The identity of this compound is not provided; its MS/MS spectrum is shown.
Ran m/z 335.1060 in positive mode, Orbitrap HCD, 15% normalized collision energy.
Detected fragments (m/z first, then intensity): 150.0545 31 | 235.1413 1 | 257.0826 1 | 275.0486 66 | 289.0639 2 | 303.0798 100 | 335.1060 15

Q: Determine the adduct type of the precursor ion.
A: [M+H]+
Q: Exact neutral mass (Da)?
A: 334.0987
Q: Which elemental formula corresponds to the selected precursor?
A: C16H19N2O4S+
Q: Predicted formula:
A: C16H18N2O4S
Q: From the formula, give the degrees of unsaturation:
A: 9
Q: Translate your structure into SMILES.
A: Cc1sc(NC(=O)c2cccnc2OCC)c(C(=O)OC)c1C
